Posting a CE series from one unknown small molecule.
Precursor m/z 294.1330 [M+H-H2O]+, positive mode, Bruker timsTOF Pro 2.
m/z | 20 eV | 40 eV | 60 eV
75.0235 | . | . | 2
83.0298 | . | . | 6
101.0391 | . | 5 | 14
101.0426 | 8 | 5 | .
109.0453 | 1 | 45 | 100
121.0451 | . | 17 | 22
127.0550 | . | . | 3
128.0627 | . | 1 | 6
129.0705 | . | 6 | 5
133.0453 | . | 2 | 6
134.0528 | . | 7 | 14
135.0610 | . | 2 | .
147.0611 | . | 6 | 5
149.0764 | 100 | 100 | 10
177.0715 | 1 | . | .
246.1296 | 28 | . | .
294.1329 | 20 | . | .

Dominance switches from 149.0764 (C10H10F+) to 109.0453 (C7H6F+) across the collision energy range.
Q: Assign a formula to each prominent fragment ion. 246.1296 C15H17FNO+, 149.0764 C10H10F+, 134.0528 C9H7F+, 121.0451 C8H6F+, 109.0453 C7H6F+, 101.0391 C8H5+. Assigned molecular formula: C16H22FNO2S. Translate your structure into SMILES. CC(O)(CNC(=O)C1(c2cccc(F)c2)CCC1)CSC.
